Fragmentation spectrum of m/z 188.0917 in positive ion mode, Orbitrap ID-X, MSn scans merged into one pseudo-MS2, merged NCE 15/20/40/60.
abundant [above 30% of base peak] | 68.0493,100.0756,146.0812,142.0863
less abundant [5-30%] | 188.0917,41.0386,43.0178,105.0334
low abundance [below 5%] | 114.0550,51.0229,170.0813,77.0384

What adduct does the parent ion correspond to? [M+H]+
Candidate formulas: C8H13NO4 (-0.2 ppm)
Which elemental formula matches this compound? C8H13NO4
Peak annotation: 146.0812 C6H12NO3+; 142.0863 C7H12NO2+; 100.0756 C5H10NO+; 68.0493 C4H6N+; 41.0386 C3H5+
Proposed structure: COC1CC(C(=O)O)N(C(C)=O)C1
What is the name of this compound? (2R,4S)-1-acetyl-4-methoxypyrrolidine-2-carboxylic acid
